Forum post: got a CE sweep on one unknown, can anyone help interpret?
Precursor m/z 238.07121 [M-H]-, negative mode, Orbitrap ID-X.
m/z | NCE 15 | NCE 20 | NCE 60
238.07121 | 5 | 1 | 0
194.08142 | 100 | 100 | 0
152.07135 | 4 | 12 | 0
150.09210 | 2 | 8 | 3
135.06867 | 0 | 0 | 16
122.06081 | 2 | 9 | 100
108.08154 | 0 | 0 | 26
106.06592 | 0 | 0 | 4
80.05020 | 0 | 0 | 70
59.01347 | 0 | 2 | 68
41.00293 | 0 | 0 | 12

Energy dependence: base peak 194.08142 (C10H12NO3-) at low CE -> 122.06081 (C7H8NO-) at high CE.
fragments: 194.08142 C10H12NO3-, 152.07135 C8H10NO2-, 135.06867 C8H9NO-, 122.06081 C7H8NO-, 108.08154 C7H10N-, 80.05020 C5H6N-, 59.01347 C2H3O2-, 41.00293 C2HO-
formula: C11H13NO5
class: Carbonyl compounds
smiles: CC(=O)c1[nH]cc(CCC(=O)O)c1CC(=O)O
